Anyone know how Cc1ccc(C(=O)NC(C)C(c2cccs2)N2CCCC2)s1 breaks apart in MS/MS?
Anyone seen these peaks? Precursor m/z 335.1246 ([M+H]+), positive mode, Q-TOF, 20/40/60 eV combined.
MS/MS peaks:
tall, over 30%: [125.0060]
medium, 5 to 30%: [124.0761,264.0518]
short, up to 5%: [97.0107,127.0022,228.1027,266.0487,335.1251]
CCS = 177.0
